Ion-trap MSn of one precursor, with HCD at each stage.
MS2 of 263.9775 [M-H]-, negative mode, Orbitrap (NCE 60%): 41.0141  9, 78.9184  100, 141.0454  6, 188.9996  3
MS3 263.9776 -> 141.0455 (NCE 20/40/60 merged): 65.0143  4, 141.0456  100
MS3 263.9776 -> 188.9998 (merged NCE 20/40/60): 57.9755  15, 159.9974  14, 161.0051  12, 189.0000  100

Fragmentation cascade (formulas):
C10H7BrN3O- -(CH2BrNO)-> C9H5N2-
Question: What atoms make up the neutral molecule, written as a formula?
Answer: C10H8BrN3O
Question: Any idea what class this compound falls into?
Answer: Organoheterocyclic compounds > Diazines > Pyrimidines and pyrimidine derivatives
Question: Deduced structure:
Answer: Nc1nc(=O)c(Br)c(-c2ccccc2)[nH]1
